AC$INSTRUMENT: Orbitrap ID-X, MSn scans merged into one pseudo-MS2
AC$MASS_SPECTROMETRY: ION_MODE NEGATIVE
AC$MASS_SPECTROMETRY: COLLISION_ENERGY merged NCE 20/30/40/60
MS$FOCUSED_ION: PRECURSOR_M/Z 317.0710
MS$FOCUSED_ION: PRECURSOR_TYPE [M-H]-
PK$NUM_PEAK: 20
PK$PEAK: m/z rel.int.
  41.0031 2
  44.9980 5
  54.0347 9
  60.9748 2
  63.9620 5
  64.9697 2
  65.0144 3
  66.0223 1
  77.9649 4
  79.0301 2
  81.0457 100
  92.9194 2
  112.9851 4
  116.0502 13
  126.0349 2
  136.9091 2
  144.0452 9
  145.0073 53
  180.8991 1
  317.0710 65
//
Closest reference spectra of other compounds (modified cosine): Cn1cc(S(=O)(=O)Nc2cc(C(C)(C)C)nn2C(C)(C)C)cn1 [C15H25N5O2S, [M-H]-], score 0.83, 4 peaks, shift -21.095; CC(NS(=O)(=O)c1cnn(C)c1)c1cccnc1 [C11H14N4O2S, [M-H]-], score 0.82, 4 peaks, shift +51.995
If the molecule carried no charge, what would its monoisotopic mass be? 318.0787
Formula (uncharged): C14H14N4O3S
Note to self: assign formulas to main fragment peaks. 145.0073 C4H5N2O2S-; 116.0502 C8H6N-; 81.0457 C4H5N2-
Unsaturation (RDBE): 10
What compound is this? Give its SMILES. Cn1cc(S(=O)(=O)NCc2cccnc2-c2ccco2)cn1
